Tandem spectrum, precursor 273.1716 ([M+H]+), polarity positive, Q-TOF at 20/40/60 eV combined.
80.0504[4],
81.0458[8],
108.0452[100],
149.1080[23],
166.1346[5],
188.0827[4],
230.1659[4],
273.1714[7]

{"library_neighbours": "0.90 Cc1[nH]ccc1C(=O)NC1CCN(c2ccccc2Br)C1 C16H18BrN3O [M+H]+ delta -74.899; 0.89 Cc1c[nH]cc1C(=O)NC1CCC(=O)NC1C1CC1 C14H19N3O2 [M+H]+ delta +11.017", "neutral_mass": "272.1637", "formula": "C15H20N4O", "fragments": "149.1080 C9H13N2+, 108.0452 C6H6NO+, 81.0458 C4H5N2+", "smiles": "Cc1[nH]ccc1C(=O)NCc1ccn(C2CCCC2)n1"}
